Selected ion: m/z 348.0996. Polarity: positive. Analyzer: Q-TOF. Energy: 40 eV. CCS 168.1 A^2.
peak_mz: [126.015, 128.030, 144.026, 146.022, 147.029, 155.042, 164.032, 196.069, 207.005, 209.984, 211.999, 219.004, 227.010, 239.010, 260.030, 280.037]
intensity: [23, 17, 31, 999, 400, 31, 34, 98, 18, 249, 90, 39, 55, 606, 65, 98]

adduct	[M+H]+
formula	C14H16F3N3O2S
smiles	CC(C1CC1)N(CCC#N)S(=O)(=O)c1ccc(C(F)(F)F)nc1
name	N-(2-cyanoethyl)-N-(1-cyclopropylethyl)-6-(trifluoromethyl)pyridine-3-sulfonamide
